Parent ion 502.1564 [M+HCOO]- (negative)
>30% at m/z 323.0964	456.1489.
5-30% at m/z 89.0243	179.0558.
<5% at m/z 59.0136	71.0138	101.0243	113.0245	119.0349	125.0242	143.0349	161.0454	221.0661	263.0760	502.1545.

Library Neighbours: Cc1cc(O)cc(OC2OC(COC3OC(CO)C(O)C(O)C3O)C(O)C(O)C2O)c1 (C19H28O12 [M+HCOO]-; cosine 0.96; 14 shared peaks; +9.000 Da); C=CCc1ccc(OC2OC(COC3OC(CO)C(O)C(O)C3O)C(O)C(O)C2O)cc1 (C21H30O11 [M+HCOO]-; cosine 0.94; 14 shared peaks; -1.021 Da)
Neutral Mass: 457.1584
Formula: C20H27NO11
Diagnostic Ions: 113.0245 = hexuronic-acid or hexose ring fragment
Class: Organic oxygen compounds > Organooxygen compounds > Carbohydrates and carbohydrate conjugates
Smiles: N#CC(OC1OC(COC2OC(CO)C(O)C(O)C2O)C(O)C(O)C1O)c1ccccc1
Reported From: Prunus armeniaca, Prunus persica and others
Instrument: Orbitrap ID-X
Collision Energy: 15% (normalized)
